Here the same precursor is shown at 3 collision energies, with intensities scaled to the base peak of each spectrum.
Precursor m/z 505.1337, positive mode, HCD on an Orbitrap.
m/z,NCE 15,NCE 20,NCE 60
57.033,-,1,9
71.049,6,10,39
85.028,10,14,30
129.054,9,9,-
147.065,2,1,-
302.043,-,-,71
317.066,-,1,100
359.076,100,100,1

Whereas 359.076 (C18H15O8+) is the most intense fragment under gentle conditions, 317.066 (C16H13O7+) prevails under harsh ones.
- Note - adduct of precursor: [M+H]+
- Predicted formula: C24H24O12
- Assigned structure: COc1cc(O)c2c(=O)c(OC3OC(C)C(O)C(O)C3O)c(-c3ccc(O)cc3)oc2c1OC(C)=O
